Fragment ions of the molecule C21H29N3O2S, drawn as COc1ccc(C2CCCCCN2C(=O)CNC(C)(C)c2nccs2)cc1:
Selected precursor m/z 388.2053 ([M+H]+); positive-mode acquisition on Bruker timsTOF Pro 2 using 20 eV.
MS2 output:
big peaks (over 30%)	303.2070	263.1757
mid-size peaks (5 to 30%)	388.2058	206.1547	126.0379
CCS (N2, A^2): 192.0
